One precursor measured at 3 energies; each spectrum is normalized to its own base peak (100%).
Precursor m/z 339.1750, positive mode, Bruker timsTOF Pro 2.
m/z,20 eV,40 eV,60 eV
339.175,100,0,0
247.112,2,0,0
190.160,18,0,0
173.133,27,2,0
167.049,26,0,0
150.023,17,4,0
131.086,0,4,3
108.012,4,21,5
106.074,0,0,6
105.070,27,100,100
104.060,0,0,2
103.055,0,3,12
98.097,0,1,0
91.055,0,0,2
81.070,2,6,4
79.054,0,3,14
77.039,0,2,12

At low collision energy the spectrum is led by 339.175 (C17H27N2O3S+); at high energy, 105.070 (C8H9+) takes over.
1. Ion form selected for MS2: [M+H]+
2. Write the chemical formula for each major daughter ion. 190.160 C13H20N+; 173.133 C13H17+; 150.023 C4H8NO3S+; 108.012 C2H6NO2S+; 105.070 C8H9+; 103.055 C8H7+; 79.054 C6H7+; 77.039 C6H5+
3. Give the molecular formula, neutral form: C17H26N2O3S
4. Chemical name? 3-methanesulfonamido-N-{[1-(3-methylphenyl)cyclopentyl]methyl}propanamide
5. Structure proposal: Cc1cccc(C2(CNC(=O)CCNS(C)(=O)=O)CCCC2)c1
